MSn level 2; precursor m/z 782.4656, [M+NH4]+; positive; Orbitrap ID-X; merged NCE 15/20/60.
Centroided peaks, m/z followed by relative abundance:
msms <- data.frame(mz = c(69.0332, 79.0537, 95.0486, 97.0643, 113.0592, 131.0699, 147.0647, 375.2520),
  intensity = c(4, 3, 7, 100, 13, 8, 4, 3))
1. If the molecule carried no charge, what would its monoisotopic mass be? 764.4347
2. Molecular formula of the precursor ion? C41H68NO13+
3. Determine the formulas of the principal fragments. 147.0647 C6H11O4+; 131.0699 C6H11O3+; 113.0592 C6H9O2+; 97.0643 C6H9O+; 95.0486 C6H7O+; 69.0332 C4H5O+
4. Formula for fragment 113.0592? C6H9O2+
5. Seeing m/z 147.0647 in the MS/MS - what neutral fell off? C35H57NO9
6. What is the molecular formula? C41H64O13
7. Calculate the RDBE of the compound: 10
8. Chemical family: Steroid lactones
9. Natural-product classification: Terpenoids > Steroids > Cardenolides
10. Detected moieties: lactone; alcohol; glycoside; steroid-type tetracycle
11. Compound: digitoxin
12. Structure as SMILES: CC1OC(OC2C(O)CC(OC3C(O)CC(OC4CCC5(C)C(CCC6C5CCC5(C)C(C7=CC(=O)OC7)CCC65O)C4)OC3C)OC2C)CC(O)C1O
13. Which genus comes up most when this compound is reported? Digitalis
